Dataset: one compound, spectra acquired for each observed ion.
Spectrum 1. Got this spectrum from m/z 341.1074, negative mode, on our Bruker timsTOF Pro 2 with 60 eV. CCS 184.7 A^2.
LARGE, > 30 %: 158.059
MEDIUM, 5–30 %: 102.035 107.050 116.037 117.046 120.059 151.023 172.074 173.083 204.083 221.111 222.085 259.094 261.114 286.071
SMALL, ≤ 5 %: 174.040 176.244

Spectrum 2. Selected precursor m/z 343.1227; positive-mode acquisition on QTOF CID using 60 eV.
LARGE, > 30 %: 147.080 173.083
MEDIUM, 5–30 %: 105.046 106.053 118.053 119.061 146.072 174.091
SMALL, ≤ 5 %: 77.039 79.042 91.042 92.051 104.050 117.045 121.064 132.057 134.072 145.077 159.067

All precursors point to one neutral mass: 342.1147 from 341.1074 as [M-H]-, 342.1154 from 343.1227 as [M+H]+.
formula	C17H18N4O2S
fragments	from the [M-H]- precursor, 173.083 C9H9N4-, 151.023 C8H7OS-
smiles	Cc1ccc(C)c(S(=O)(=O)Nc2cccc(-c3ncn(C)n3)c2)c1
